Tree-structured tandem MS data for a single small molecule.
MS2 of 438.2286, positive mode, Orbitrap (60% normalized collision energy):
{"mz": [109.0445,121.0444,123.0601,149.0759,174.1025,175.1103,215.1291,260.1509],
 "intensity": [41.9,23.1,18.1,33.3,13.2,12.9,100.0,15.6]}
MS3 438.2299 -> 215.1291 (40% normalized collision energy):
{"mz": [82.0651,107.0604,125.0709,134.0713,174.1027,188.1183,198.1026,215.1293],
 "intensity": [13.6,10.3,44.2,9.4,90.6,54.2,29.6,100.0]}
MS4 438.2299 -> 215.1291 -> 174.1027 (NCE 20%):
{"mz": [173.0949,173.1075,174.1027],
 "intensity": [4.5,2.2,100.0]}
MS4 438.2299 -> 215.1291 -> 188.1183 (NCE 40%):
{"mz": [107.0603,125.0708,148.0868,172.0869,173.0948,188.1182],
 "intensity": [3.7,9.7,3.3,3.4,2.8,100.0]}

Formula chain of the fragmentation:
C24H29FN5O2+ -(C12H14FNO2)-> C12H15N4+ -(C2H3N)-> C10H12N3+
C24H29FN5O2+ -(C12H14FNO2)-> C12H15N4+ -(CHN)-> C11H14N3+
Adduct: [M+H]+
Give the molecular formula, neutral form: C24H28FN5O2
Compound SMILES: Cc1cc(C)nc(-n2nc(C)c(CC(=O)NC3(c4ccc(F)cc4)CCOCC3)c2C)n1
